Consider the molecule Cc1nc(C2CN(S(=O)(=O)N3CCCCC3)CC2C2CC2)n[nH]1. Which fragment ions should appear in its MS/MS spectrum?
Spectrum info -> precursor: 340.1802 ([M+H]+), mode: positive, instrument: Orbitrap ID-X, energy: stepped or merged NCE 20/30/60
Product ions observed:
80.049   4
84.055   9
84.081   7
86.096   27
97.063   5
108.081   6
114.066   7
122.071   5
134.071   23
135.079   11
136.087   6
147.079   5
148.087   6
150.103   4
161.082   5
162.103   21
163.098   4
191.129   7
255.091   100
340.179   13
